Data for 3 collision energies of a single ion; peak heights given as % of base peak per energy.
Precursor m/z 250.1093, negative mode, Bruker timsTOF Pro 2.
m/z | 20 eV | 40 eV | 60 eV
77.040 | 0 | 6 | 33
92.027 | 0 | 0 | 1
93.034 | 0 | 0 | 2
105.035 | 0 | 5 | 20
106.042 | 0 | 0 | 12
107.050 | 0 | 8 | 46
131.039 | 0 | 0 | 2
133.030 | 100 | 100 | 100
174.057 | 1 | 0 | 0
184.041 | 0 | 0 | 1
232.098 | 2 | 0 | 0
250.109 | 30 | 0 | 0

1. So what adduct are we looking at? [M-H]-
2. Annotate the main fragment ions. 133.030 C8H5O2-, 107.050 C7H7O-, 106.042 C7H6O-, 105.035 C7H5O-, 77.040 C6H5-
3. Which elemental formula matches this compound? C13H17NO4
4. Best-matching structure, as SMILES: C(=O)(Cc1ccccc1O)N1CC(O)C(OC)C1
